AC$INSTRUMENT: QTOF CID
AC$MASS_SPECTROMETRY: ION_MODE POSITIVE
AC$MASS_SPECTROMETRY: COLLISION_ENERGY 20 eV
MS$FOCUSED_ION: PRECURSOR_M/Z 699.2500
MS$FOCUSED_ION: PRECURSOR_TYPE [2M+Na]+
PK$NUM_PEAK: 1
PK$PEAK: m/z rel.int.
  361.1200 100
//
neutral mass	338.1300
formula	C16H22N2O4S
precursor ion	C32H44N4NaO8S2+
